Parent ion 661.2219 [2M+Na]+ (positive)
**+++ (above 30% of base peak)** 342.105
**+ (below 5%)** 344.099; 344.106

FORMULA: C16H18FN3OS
INSTRUMENT: Bruker timsTOF Pro 2
COLLISION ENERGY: 20 eV
CCS: 243.4
